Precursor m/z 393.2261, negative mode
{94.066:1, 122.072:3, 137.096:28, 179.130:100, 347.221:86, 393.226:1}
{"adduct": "[M+HCOO]-", "candidate_formulas": "C17H28N6O2 (+1.5 ppm), C22H33FS (-2.3 ppm), C22H30F2O (+4.1 ppm), C18H37O2PS (+7.8 ppm), C17H33FN2O2S (+9.2 ppm); 23 CHNOPSFCl formulas within 10 ppm", "formula": "C17H28N6O2", "smiles": "CC(C)N1CCC(NC(=O)N2CCn3c(nnc3C(C)(C)C)C2)C1=O", "instrument": "Bruker timsTOF Pro 2", "collision_energy": "stepped 20/40/60 eV", "ccs": "200.8"}
